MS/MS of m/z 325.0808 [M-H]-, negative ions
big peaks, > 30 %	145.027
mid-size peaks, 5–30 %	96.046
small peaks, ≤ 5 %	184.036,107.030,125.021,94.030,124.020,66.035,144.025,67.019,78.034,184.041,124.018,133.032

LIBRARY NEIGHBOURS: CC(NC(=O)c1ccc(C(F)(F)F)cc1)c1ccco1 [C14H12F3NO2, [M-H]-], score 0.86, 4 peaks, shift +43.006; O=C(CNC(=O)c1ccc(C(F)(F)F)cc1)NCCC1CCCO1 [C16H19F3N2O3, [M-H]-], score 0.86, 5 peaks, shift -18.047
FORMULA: C15H13F3N2O3
FRAGMENTS: 184.036 C9H5F3N-, 145.027 C7H4F3-, 107.030 C7H4F-
SMILES: O=C(CNC(=O)c1ccc(C(F)(F)F)cc1)NCc1ccco1
INSTRUMENT: Bruker timsTOF Pro 2
COLLISION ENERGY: 60 eV
CCS: 172.9
